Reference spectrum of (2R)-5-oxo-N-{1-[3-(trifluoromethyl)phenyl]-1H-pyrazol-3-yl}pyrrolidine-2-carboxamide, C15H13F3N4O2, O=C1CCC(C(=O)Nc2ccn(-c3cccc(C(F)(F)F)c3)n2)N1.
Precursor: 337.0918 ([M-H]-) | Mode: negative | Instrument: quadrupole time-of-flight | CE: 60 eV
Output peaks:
strong (>30%): 138.0354 160.0375 184.0381 185.0333 209.0334
medium (5-30%): 82.0304 145.0263 152.0468 158.0406 211.0480 225.0513 226.0608
CCS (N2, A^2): 181.1
